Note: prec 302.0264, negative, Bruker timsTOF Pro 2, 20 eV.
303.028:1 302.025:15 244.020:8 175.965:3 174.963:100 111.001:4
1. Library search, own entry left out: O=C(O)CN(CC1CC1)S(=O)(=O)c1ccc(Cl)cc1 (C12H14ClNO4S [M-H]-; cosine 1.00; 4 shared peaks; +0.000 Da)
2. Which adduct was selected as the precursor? [M-H]-
3. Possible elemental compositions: C12H14ClNO4S (+1.6 ppm), C11H14NO5PS (+2.1 ppm), C10H5N7O5 (-5.1 ppm), C13H15ClFNS2 (+6.0 ppm), C12H11ClFNO5 (+8.9 ppm); 62 CHNOPSFCl formulas within 10 ppm
4. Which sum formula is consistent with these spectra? C12H14ClNO4S
5. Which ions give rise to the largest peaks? 244.020 C10H11ClNO2S-; 174.963 C6H4ClO2S-; 111.001 C6H4Cl-
6. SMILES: c1c(Cl)cccc1S(=O)(=O)N(CC(=O)O)CC1CC1
